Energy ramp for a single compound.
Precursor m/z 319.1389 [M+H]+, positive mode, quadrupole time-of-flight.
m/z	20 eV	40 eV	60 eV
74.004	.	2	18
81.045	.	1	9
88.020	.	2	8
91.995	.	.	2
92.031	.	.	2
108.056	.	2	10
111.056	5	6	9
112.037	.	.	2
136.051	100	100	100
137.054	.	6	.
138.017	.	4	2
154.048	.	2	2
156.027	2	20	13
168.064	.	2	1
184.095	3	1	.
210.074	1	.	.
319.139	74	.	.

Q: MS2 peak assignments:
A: 156.027 C4H5F3NO2+; 136.051 C6H6N3O+
Q: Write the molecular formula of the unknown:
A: C13H17F3N4O2
Q: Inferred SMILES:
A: O1C(C(F)(F)F)CN(C(=O)Nc2ccnnc2C)CC1(C)C
Q: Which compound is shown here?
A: 2,2-dimethyl-N-(3-methylpyridazin-4-yl)-6-(trifluoromethyl)morpholine-4-carboxamide
